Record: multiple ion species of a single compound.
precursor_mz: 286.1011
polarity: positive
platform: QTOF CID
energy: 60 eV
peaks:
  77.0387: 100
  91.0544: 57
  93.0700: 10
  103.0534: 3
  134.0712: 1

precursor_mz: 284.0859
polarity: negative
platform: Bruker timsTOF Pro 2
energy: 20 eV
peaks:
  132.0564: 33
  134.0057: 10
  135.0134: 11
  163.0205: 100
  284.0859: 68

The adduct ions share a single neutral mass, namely 285.0938 from 286.1011 as [M+H]+; 285.0932 from 284.0859 as [M-H]-.
formula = C15H15N3OS
fragments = from the [M+H]+ precursor, 103.0534 C8H7+, 93.0700 C7H9+, 91.0544 C7H7+, 77.0387 C6H5+
smiles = Cc1nnc(SCc2ccc(CO)cc2)c(C#N)c1C
name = 3-({[4-(hydroxymethyl)phenyl]methyl}sulfanyl)-5,6-dimethylpyridazine-4-carbonitrile
